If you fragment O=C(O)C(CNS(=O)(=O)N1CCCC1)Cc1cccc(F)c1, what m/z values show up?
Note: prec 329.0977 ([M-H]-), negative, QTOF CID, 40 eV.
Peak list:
(77.9667, 7) [NO2S-] | (78.9738, 6) [HNO2S-] | (79.9579, 24) [O3S-] | (80.9656, 9) | (96.9605, 4) [HO4S-] | (107.9764, 100) | (149.0390, 28) [C4H9N2O2S-] | (258.0235, 4)
